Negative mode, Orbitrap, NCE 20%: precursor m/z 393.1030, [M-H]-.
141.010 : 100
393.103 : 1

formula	C19H23ClN2O3S
precursor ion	C19H22ClN2O3S-
smiles	CCc1c(C)sc(NC(=O)CCCOc2ccc(Cl)cc2C)c1C(N)=O
